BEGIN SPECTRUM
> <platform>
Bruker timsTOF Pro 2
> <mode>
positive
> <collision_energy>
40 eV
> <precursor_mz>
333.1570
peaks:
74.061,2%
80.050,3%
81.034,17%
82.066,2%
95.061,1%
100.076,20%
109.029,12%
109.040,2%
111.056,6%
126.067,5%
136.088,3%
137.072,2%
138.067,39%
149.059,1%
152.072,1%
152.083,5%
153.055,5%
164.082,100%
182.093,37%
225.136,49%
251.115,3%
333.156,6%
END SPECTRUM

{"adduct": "[M+H]+", "formula": "C16H20N4O4", "smiles": "Cn1ccnc(NCC2CN(C(=O)Cc3ccoc3)CCO2)c1=O", "name": "3-[({4-[2-(furan-3-yl)acetyl]morpholin-2-yl}methyl)amino]-1-methyl-1,2-dihydropyrazin-2-one"}
